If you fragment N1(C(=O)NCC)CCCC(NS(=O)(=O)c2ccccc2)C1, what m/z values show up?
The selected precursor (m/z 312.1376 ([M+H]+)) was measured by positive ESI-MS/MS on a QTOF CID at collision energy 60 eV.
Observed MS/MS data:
big peaks (over 30%): [77.0393 84.0815]
mid-size peaks (5 to 30%): [82.0657]
small peaks (up to 5%): [67.0551]
